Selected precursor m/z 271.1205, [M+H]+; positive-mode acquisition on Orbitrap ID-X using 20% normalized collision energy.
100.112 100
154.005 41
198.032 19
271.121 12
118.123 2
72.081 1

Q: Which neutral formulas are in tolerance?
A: C13H19ClN2O2 (-1.0 ppm), C11H15FN4O3 (+1.5 ppm), C6H16ClFN8O (+4.7 ppm); 11 CHNOPSFCl formulas within 5 ppm
Q: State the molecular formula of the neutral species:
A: C13H19ClN2O2
Q: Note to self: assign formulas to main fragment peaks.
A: 198.032 C9H9ClNO2+, 154.005 C7H5ClNO+, 100.112 C6H14N+
Q: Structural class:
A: Benzoic acids and derivatives
Q: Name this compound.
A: Chloroprocaine
Q: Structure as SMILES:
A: CCN(CC)CCOC(=O)c1ccc(N)cc1Cl
